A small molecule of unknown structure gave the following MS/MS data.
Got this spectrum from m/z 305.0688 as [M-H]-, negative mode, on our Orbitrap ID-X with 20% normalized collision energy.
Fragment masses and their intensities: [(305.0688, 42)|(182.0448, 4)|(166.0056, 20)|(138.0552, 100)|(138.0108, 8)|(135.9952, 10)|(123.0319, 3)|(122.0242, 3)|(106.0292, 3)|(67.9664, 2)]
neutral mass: 306.0771
precursor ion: C15H14ClN2O3-
fragments: 166.0056 C8H5ClNO-, 138.0552 C7H8NO2-, 138.0108 C7H5ClN-
formula: C15H15ClN2O3
rdbe: 9
groups: amide; methoxy; benzene ring; pyridine; aryl chloride
smiles: c1cc(Cl)ccc1CNC(=O)c1cc(=O)c(OC)cn1C
